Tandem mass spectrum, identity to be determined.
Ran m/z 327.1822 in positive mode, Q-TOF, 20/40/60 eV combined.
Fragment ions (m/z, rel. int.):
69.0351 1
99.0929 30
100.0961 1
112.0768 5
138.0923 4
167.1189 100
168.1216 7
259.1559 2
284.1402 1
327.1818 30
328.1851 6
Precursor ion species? [M+H]+. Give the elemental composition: C18H22N4O2. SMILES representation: N#Cc1ccc(NC(=O)CCN2CCN(C(=O)C3CC3)CC2)cc1.
